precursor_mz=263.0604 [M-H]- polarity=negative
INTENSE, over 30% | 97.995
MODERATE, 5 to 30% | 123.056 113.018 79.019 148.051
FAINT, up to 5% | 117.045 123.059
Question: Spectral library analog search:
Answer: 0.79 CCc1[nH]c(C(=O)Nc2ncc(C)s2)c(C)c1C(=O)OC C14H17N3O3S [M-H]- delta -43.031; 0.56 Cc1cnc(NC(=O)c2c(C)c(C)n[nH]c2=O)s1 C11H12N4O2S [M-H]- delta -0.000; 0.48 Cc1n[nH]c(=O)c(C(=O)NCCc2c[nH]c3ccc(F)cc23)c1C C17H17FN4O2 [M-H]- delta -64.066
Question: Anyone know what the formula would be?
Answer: C11H12N4O2S
Question: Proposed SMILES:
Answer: Cc1csc(NC(=O)c2c(C)c(C)n[nH]c2=O)n1
Question: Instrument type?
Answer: Bruker timsTOF Pro 2
Question: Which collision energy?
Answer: 60 eV
Question: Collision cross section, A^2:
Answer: 158.3
